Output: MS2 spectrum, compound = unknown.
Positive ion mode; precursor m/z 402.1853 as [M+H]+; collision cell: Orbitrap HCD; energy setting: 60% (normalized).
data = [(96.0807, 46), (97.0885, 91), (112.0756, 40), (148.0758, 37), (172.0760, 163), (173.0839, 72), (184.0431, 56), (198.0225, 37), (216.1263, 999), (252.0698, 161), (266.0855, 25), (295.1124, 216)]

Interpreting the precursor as [M+H]+ gives M = 402.1853 - 1.0073, i.e. 401.1780 Da.
Formula: C21H27N3O3S, +1.8 ppm, RDBE 10 (one of 50 candidates at 5 ppm).
What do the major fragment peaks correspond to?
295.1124 C14H19N2O3S+, loss of C7H9N
252.0698 C12H14NO3S+, loss of C9H14N2
216.1263 C13H16N2O+, loss of C8H12NO2S
184.0431 C8H10NO2S+, loss of C13H18N2O
173.0839 C11H11NO+, loss of C10H17N2O2S
172.0760 C11H10NO+, loss of C10H18N2O2S
97.0885 C6H11N+, loss of C15H17N2O3S
Assign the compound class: Carbonyl compounds
All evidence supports C21H27N3O3S with the connectivity Cc1cccc(CCN2CCC(C(=O)c3ccc(NS(C)(=O)=O)cc3)CC2)n1.
